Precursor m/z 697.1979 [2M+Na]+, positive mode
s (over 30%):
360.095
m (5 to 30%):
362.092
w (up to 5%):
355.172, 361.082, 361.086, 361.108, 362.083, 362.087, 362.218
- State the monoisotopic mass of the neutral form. 337.1031
- Formula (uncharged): C14H19N5OS2
- Instrument: Bruker timsTOF Pro 2
- Collision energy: 40 eV
- CCS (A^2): 248.9
